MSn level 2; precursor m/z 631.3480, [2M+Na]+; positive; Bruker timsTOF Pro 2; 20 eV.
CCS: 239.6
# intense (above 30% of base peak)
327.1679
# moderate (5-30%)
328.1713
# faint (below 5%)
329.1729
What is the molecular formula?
C17H24N2O3
Which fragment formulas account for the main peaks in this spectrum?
327.1679 C17H24N2NaO3+
